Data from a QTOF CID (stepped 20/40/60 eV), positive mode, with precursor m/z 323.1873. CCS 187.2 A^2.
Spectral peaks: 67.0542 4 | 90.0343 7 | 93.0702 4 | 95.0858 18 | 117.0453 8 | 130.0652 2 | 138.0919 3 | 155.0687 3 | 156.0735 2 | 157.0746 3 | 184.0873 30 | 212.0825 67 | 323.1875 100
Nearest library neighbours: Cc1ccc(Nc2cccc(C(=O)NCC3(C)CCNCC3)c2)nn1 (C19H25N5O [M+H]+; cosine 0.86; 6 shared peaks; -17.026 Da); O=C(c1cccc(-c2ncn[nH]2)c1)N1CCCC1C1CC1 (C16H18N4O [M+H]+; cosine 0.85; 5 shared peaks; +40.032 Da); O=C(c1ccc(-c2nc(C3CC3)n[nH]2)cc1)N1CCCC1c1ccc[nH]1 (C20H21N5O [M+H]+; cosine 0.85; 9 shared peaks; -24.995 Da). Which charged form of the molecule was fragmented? [M+H]+. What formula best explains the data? C19H22N4O. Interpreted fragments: 212.0825 C12H10N3O+, 184.0873 C11H10N3+, 138.0919 C8H12NO+, 95.0858 C7H11+, 93.0702 C7H9+, 90.0343 C6H4N+, 67.0542 C5H7+. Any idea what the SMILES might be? c1cc(-c2nc(C3CC3)n[nH]2)ccc1C(=O)N1CC2CCCC2C1.
